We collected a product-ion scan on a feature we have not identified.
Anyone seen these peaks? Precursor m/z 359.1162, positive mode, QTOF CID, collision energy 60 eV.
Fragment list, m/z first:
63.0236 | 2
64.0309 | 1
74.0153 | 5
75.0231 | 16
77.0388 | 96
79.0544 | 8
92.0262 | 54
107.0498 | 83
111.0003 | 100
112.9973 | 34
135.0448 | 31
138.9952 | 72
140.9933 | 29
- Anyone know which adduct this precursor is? [M+H]+
- What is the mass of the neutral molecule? 358.1084
- Precursor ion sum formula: C19H20ClN2O3+
- Which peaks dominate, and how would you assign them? 111.0003 C6H4Cl+, 107.0498 C7H7O+, 77.0388 C6H5+
- Fragment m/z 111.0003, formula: C6H4Cl+
- Interpret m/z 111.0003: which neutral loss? C13H16N2O3
- Which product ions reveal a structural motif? 135.0448 = methylenedioxybenzyl or methoxybenzoyl; 77.0388 = phenyl
- Formula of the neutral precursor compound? C19H19ClN2O3
- What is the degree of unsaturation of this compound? 11
- What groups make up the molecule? amide, methoxy, benzene ring, piperazine, aryl chloride
- Assigned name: 1-(2-chlorobenzoyl)-4-(3-methoxybenzoyl)piperazine
- SMILES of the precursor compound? c1ccc(C(=O)N2CCN(C(=O)c3ccccc3Cl)CC2)cc1OC
